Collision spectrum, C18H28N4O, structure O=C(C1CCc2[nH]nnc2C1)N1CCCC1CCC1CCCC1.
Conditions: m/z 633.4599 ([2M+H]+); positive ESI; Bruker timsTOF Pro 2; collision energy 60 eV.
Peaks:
95.0851:48[C7H11+] 98.0604:130[C5H8NO+] 109.1016:24[C8H13+] 149.1335:55[C11H17+] 168.1742:128[C11H22N+] 176.1452:46[C12H18N+] 194.1533:48[C12H20NO+] 289.2272:999 317.2321:242
Ion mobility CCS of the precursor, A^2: 264.1
